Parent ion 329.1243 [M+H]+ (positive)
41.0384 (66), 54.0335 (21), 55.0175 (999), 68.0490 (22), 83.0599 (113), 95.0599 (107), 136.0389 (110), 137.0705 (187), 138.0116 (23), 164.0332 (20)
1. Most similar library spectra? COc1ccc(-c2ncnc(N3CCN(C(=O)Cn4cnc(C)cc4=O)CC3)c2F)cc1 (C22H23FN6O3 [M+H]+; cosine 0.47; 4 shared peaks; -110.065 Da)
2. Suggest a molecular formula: C16H16N4O4
3. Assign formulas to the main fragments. 137.0705 C7H9N2O+; 136.0389 C7H6NO2+; 95.0599 C5H7N2+; 83.0599 C4H7N2+; 55.0175 C3H3O+; 41.0384 C3H5+
4. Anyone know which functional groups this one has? urea; benzene ring
5. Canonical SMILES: O=C(Nc1ccc2c(c1)OCO2)N1CC(c2nc(C3CC3)no2)C1
6. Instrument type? Orbitrap ID-X
7. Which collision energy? 60% (normalized)
